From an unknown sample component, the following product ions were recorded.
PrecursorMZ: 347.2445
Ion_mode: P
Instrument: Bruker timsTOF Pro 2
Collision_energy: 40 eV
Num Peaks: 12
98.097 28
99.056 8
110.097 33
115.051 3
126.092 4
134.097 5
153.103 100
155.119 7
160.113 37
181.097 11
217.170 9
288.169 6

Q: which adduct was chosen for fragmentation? [M+H]+
Molecular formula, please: C19H30N4O2
Anyone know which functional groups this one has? amide, tertiary amine, aniline nitrogen, urea, benzene ring, piperidine
Suggested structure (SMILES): Cc1ccccc1NC1CCN(C(C)C(=O)NC(=O)NC(C)C)CC1
